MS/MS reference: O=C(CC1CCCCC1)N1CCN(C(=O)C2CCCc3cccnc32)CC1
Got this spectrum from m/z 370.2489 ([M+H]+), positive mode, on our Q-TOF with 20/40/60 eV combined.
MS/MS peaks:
87.0919:56 117.0578:159 130.0657:32 132.0815:532 160.0765:232 246.1611:145 370.2509:999
Ion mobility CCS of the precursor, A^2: 188.1
